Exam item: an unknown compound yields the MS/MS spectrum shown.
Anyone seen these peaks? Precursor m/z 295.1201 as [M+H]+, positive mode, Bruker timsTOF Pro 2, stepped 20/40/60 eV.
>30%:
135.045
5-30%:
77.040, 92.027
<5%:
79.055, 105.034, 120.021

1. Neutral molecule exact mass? 294.1117
2. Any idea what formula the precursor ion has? C16H15N4O2+
3. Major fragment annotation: 135.045 C8H7O2+; 77.040 C6H5+
4. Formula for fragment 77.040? C6H5+
5. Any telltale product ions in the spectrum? 135.045 = methylenedioxybenzyl or methoxybenzoyl, 77.040 = phenyl
6. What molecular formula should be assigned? C16H14N4O2
7. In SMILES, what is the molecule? COc1ccccc1C(=O)Nc1ccccc1-c1nnc[nH]1
8. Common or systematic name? 2-methoxy-N-[2-(4H-1,2,4-triazol-3-yl)phenyl]benzamide
